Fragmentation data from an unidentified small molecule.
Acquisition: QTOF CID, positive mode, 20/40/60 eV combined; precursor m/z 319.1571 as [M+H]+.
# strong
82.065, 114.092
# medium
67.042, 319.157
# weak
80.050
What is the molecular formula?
C16H19FN4O2
Identify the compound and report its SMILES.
COC1CC(C(=O)Nc2cnn(-c3ccccc3F)c2)N(C)C1
